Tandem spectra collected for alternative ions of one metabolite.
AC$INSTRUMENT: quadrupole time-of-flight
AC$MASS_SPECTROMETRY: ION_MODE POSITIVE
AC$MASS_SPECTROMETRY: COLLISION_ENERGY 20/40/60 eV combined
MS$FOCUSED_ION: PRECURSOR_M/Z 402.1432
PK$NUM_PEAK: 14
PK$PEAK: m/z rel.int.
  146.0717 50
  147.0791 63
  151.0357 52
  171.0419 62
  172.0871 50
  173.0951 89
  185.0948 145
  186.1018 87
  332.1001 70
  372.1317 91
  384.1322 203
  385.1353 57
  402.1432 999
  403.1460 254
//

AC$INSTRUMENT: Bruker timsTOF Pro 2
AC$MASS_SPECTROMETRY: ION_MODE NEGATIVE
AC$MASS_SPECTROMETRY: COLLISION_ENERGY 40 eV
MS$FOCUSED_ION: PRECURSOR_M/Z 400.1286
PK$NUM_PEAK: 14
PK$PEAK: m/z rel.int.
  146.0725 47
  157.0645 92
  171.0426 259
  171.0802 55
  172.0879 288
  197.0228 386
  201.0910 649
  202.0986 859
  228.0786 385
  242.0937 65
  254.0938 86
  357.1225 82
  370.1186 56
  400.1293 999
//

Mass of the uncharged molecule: 401.1359 from 402.1432 as [M+H]+; 401.1359 from 400.1286 as [M-H]-.
Which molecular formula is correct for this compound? C21H18F3N3O2
Assign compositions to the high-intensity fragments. from the [M+H]+ precursor, 384.1322 C21H17F3N3O+; 372.1317 C20H17F3N3O+; 332.1001 C17H13F3N3O+; 186.1018 C11H12N3+; 171.0419 C9H6F3+
SMILES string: O=C(Nc1ccc2[nH]c(C3CCCO3)nc2c1)C1CC1c1cc(F)c(F)c(F)c1
Identified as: N-[2-(oxolan-2-yl)-1H-1,3-benzodiazol-5-yl]-2-(3,4,5-trifluorophenyl)cyclopropane-1-carboxamide
